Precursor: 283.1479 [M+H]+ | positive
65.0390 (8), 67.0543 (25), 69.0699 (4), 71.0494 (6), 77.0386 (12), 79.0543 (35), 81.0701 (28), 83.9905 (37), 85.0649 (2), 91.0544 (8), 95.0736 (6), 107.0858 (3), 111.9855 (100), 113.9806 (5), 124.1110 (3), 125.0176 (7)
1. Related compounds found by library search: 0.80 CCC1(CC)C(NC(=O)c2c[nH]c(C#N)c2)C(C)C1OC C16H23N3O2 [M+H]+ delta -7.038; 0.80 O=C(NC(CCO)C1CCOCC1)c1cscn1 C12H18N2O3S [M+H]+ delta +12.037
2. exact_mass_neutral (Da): 282.1402
3. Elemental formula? C14H22N2O2S
4. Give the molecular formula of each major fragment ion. 125.0176 C5H5N2S+, 111.9855 C4H2NOS+, 91.0544 C7H7+, 83.9905 C3H2NS+, 81.0701 C6H9+, 79.0543 C6H7+, 67.0543 C5H7+, 65.0390 C5H5+
5. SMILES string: CCC1(CC)C(OC)CC1N(C)C(=O)c1cscn1
6. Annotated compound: N-(2,2-diethyl-3-methoxycyclobutyl)-N-methyl-1,3-thiazole-4-carboxamide
7. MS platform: Bruker timsTOF Pro 2
8. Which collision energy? 60 eV
9. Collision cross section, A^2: 162.7
